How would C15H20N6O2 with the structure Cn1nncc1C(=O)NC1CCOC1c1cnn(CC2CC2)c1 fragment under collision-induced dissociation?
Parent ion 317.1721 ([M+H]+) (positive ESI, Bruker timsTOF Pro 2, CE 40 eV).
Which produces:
strong (>30%): 245.115 82.030 119.061 136.088 162.067 107.061 135.092 81.045 84.057 121.077 137.072 148.088 109.077
medium (5-30%): 233.114 154.098 192.080
CCS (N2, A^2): 183.7
